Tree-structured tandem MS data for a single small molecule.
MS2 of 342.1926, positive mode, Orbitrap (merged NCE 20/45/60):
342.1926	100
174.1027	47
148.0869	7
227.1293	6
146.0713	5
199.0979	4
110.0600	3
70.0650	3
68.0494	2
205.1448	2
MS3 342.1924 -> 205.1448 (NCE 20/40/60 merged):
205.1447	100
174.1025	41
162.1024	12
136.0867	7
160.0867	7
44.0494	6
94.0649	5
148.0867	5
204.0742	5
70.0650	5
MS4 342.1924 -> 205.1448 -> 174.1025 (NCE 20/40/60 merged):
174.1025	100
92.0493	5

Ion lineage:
C18H24N5O2+ -(C7H7NO2)-> C11H17N4+ -(CH5N)-> C10H12N3+
Adduct: [M+H]+
Formula: C18H23N5O2
Name: N-(1-{5H,6H,7H-cyclopenta[c]pyridazin-3-yl}azetidin-3-yl)-2-(3,5-dimethyl-1,2-oxazol-4-yl)-N-methylacetamide
Smiles: Cc1noc(C)c1CC(=O)N(C)C1CN(c2cc3c(nn2)CCC3)C1
